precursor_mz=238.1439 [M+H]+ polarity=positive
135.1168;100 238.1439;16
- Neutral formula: C13H19NO3
- SMILES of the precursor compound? O=C(O)CNC(=O)C12CC3CC(CC(C3)C1)C2
- Which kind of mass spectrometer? Orbitrap ID-X
- CE: NCE 20%
